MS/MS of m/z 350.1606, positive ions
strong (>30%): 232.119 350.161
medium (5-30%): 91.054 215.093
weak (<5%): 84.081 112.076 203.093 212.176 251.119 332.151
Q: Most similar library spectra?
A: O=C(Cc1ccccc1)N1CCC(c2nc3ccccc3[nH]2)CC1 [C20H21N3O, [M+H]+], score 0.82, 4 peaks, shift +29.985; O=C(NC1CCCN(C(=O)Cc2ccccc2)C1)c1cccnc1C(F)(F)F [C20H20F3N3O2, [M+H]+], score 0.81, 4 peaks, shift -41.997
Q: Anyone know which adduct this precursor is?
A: [M+H]+
Q: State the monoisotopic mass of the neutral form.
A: 349.1539
Q: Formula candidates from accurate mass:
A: C14H20ClN9 (+0.9 ppm), C19H19N5O2 (-1.6 ppm), C9H25FN5O6P (+1.9 ppm); 26 CHNOPSFCl formulas within 5 ppm
Q: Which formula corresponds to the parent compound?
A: C19H19N5O2
Q: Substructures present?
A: amide, benzene ring, piperidine
Q: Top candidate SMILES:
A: O=C(Cc1ccccc1)N1CCCC(c2nc(-c3cnccn3)no2)C1
Q: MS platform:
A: Orbitrap ID-X
Q: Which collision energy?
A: 20% (normalized)
